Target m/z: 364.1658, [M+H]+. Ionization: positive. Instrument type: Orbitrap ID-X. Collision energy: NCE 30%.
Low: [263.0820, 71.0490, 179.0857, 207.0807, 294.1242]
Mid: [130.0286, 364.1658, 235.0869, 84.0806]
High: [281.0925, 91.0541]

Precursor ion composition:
C21H22N3O3+
Neutral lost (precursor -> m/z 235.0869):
C6H11NO2
Indicative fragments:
91.0541 = benzyl/tropylium
Which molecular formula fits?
C21H21N3O3
Total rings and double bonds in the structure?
13
Which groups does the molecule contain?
amide; benzene ring
Annotation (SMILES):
CN(C(=O)c1nn(Cc2ccccc2)c(=O)c2ccccc12)C1CCOC1
